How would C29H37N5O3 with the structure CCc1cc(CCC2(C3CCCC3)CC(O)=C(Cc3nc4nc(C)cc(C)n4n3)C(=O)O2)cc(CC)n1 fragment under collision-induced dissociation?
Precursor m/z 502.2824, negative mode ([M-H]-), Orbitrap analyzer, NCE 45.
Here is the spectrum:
S >30%: [147.0675 [C7H7N4-] 148.1131 [C10H14N-] 201.0779 [C10H9N4O-] 243.0882 [C12H11N4O2-] 458.2912 [C28H36N5O-]]
M 5-30%: [161.0832 [C8H9N4-] 173.0831 [C9H9N4-] 199.0986 [C11H11N4-] 215.0934 [C11H11N4O-] 219.0883 [C10H11N4O2-] 242.1909 [C17H24N-] 256.2065 [C18H26N-] 258.1857 [C17H24NO-] 297.1713 [C17H21N4O-] 309.1712 [C18H21N4O-] 502.2813 [C29H36N5O3-]]
W <5%: [122.0723 175.0990 [C9H11N4-] 217.1099 [C11H13N4O-] 282.1862 [C19H24NO-]]
